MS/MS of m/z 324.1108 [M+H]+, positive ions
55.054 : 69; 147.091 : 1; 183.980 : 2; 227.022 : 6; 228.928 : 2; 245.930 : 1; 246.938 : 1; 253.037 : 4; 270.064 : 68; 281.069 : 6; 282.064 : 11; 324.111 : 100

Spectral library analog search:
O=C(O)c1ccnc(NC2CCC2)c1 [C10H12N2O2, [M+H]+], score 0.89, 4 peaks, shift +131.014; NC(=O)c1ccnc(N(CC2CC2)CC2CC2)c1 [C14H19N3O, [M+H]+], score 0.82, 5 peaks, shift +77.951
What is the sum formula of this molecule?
C15H18ClN3O3
Q: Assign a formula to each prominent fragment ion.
282.064 C12H13ClN3O3+, 281.069 C13H14ClN2O3+, 270.064 C11H13ClN3O3+, 253.037 C11H10ClN2O3+, 227.022 C9H8ClN2O3+, 55.054 C4H7+
Going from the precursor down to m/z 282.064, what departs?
C3H6
Structural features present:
amide, tertiary amine, nitro, benzene ring, piperazine, aryl chloride
Resolved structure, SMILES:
O=C(c1ccc([N+](=O)[O-])cc1Cl)N1CCN(CC2CC2)CC1
MS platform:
Orbitrap ID-X
CE:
20% (normalized)
